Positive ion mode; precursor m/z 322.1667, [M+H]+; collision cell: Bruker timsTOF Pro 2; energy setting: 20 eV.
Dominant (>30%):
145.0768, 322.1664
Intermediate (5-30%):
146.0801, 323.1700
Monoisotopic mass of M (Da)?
321.1590
Which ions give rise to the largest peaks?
145.0768 C9H9N2+
m/z 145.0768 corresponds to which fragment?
C9H9N2+
Formula:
C18H19N5O
Which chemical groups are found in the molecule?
nitrile; benzene ring; imidazole
Proposed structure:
CCc1nn(CCc2nc3ccccc3[nH]2)c(=O)c(C#N)c1CC
